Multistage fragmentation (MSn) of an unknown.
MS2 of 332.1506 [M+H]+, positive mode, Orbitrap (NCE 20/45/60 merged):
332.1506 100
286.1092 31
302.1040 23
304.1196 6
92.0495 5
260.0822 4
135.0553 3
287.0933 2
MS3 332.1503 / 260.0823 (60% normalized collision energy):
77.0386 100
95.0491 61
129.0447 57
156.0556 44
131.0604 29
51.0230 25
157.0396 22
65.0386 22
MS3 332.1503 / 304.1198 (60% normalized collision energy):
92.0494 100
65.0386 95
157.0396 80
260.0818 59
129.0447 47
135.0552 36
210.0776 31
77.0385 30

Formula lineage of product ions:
C19H18N5O+, minus C2H4 gives C17H14N5O+
Formula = C19H17N5O
Name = N-(2-ethoxyphenyl)-1-phenyl-1H-pyrazolo[3,4-d]pyrimidin-4-amine
Smiles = CCOc1ccccc1Nc1ncnc2c1cnn2-c1ccccc1
